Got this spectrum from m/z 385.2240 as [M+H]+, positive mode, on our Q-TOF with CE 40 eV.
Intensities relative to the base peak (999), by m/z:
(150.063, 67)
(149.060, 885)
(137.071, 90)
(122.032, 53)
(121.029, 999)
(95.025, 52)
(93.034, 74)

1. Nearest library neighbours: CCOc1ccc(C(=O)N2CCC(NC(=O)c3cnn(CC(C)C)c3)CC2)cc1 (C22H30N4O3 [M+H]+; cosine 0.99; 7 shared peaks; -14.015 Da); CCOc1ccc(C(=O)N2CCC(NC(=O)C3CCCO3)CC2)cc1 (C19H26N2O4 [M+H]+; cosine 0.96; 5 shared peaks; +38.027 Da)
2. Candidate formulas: C15H34Cl2N6O (-1.0 ppm), C21H28N4O3 (+1.5 ppm), C21H36O2S2 (+2.7 ppm), C19H25FN8 (-4.9 ppm); 58 CHNOPSFCl formulas within 10 ppm
3. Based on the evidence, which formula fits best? C21H28N4O3
4. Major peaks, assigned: 149.060 C9H9O2+, 137.071 C7H9N2O+, 121.029 C7H5O2+
5. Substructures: amide, benzene ring, piperidine, pyrazole
6. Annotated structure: CCCn1cc(C(=O)NC2CCN(C(=O)c3ccc(OCC)cc3)CC2)cn1
